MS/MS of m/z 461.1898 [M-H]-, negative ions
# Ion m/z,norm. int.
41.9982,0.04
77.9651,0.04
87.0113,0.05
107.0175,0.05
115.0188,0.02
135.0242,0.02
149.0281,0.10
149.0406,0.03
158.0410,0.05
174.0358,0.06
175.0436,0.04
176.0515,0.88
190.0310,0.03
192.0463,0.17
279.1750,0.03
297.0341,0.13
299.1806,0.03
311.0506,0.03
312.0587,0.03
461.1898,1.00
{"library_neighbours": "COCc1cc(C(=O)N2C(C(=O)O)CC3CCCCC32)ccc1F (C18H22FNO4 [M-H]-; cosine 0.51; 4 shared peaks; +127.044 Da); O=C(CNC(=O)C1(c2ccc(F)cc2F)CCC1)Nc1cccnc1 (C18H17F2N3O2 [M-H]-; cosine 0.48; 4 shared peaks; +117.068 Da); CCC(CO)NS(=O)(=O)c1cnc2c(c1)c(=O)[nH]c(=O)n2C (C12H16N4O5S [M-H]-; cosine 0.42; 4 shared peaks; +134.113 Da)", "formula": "C24H31FN2O4S", "smiles": "O=C(NS(=O)(=O)N1CCC1)c1cc(C2CC2)c(OCC23CC4CC(CC(C4)C2)C3)cc1F", "instrument": "Orbitrap ID-X, MSn scans merged into one pseudo-MS2", "collision_energy": "NCE 20/40/60 merged"}
